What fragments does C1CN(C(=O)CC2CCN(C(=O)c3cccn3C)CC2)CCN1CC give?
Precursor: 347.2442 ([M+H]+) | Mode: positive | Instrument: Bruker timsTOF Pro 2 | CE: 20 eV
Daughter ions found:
108.0453:24[C6H6NO+] 222.1975:6[C13H24N3+] 266.1876:100[C14H24N3O2+] 347.2456:60[C19H31N4O2+]
CCS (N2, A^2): 177.2
